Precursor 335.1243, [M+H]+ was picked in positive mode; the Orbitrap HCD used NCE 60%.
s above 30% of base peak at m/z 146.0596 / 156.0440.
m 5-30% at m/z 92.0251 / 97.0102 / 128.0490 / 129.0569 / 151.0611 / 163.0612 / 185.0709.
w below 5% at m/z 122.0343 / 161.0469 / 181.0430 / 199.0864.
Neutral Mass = 334.1178
Precursor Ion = C17H15N6O2+
Fragments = 185.0709 C11H9N2O+; 163.0612 C7H7N4O+; 156.0440 C10H6NO+
Formula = C17H14N6O2
Rdbe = 14
Groups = amide, methoxy, benzene ring, pyridine
Smiles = n1cccc2cc(C(=O)NCc3nnc4ccc(OC)nn34)ccc12
